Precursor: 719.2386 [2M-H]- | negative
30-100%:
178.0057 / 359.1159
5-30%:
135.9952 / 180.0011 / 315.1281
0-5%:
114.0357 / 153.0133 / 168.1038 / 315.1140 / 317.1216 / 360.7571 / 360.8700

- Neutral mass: 360.1241
- Formula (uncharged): C19H21ClN2O3
- Annotate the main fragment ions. 359.1159 C19H20ClN2O3-, 178.0057 C9H5ClNO-, 168.1038 C9H14NO2-
- Annotated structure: O=C(O)C1CC2CCCCC2N1Cc1ncc(-c2cccc(Cl)c2)o1
- Which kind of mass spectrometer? Bruker timsTOF Pro 2
- CE: 60 eV
- CCS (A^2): 257.1
